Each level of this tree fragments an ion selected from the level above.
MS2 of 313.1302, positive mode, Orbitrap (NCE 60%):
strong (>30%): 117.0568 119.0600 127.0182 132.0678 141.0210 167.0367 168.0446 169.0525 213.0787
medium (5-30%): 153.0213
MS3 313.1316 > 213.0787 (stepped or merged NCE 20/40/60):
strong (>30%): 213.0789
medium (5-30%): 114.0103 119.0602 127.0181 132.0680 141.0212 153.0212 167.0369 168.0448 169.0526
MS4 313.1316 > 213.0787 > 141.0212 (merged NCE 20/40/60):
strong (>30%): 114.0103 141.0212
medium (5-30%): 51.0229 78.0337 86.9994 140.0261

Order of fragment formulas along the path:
C15H22ClN2O3+ -(C5H8O2)-> C10H14ClN2O+ -(C4H8O)-> C6H6ClN2+
1. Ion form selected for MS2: [M+H]+
2. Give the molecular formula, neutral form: C15H21ClN2O3
3. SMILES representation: CC(C)(C)OC(=O)Nc1ccc(Cl)cc1N1CCOCC1
